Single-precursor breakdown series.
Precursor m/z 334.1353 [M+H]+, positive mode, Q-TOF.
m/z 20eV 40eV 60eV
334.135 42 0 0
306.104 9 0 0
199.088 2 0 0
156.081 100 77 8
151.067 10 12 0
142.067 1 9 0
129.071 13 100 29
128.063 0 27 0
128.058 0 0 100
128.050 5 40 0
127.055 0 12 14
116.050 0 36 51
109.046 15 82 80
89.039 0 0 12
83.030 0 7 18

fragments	151.067 C8H8FN2+; 128.050 C9H6N+; 109.046 C7H6F+; 89.039 C7H5+
formula	C20H16FN3O
smiles	c1cc(F)cc(Cc2noc(C3(c4cccc(C#N)c4)CCC3)n2)c1
